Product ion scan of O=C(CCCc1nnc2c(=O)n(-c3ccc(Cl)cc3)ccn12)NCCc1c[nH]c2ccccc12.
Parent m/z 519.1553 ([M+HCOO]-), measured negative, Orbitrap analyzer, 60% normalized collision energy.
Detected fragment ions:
322.130  999 <C17H16N5O2-> | 153.077  240 | 58.029  204 <C2H4NO-> | 149.046  140 <C6H5N4O-> | 259.038  124 | 136.051  113 | 150.011  110 | 293.103  105 <C16H13N4O2-> | 65.014  100 | 320.151  99 | 142.065  97 <C10H8N-> | 201.102  96 <C12H13N2O-> | 151.006  83 | 213.103  74 <C13H13N2O-> | 305.103  64 <C17H13N4O2-> | 70.029  62 <C3H4NO->
